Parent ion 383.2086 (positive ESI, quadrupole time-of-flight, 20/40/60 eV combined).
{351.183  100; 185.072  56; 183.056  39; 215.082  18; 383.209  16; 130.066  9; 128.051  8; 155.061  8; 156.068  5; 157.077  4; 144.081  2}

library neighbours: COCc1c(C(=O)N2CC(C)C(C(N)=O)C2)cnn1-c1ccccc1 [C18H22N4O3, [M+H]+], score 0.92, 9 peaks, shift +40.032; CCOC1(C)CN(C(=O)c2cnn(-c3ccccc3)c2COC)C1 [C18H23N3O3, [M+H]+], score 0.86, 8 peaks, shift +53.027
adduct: [M+H]+
candidate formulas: C21H26N4O3 (+2.2 ppm), C19H28F2N4S (+2.7 ppm), C9H26F4N10S (+3.8 ppm), C18H32F2O4S (+6.2 ppm); 62 CHNOPSFCl formulas within 10 ppm
formula: C21H26N4O3
fragments: 351.183 C20H23N4O2+; 215.082 C12H11N2O2+; 185.072 C11H9N2O+; 183.056 C11H7N2O+; 128.051 C9H6N+
groups: amide; lactam; methoxy; benzene ring; piperidine; pyrazole
smiles: COCc1c(C(=O)N2CCC3(CCN(C)C3=O)CC2)cnn1-c1ccccc1
name: 8-[5-(methoxymethyl)-1-phenyl-1H-pyrazole-4-carbonyl]-2-methyl-2,8-diazaspiro[4.5]decan-1-one
